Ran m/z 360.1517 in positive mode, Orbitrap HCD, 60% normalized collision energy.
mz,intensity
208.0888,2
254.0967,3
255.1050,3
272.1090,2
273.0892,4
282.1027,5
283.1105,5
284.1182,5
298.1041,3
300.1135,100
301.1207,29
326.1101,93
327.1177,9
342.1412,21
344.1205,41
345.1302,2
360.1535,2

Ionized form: [M+H]+
Mass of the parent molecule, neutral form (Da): 359.1441
Can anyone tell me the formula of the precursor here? C20H19BN3O3+
Fragment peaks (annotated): 344.1205 C19H15BN3O3+; 326.1101 C19H13BN3O2+; 300.1135 C19H14N3O+
Elemental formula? C20H18BN3O3
Can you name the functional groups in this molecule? methoxy, benzene ring, pyridine, pyrazole
Candidate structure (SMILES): COc1c(B(O)O)cccc1-c1nc2ccc3[nH]ncc3c2c2c1CCC2
